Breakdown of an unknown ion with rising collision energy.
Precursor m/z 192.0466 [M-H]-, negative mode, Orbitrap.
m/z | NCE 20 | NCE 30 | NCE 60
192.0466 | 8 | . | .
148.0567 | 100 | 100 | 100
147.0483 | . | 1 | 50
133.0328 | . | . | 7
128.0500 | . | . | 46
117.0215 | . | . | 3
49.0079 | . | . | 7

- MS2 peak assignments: 148.0567 C9H7FN-; 147.0483 C9H6FN-; 128.0500 C9H6N-
- Formula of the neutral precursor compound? C10H8FNO2
- Record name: 6-fluoro-4-methyl-1H-indole-2-carboxylic acid
- Translate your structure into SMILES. Cc1cc(F)cc2[nH]c(C(=O)O)cc12
